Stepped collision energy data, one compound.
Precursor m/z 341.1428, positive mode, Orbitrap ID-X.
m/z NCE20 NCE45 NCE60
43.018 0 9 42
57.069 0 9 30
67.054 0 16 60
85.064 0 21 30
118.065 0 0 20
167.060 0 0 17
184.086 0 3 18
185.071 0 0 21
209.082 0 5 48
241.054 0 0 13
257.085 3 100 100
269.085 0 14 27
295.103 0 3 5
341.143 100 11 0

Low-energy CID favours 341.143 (C18H21N4OS+), whereas high-energy CID favours 257.085 (C13H13N4S+).
Question: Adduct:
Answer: [M+H]+
Question: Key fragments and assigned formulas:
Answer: 269.085 C14H13N4S+; 257.085 C13H13N4S+; 241.054 C12H9N4S+; 209.082 C12H9N4+; 85.064 C5H9O+; 67.054 C5H7+; 57.069 C4H9+; 43.018 C2H3O+
Question: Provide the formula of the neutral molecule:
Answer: C18H20N4OS
Question: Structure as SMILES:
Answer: CSc1nc(NCC2CCCO2)c(C#N)c(-c2ccc(C)cc2)n1
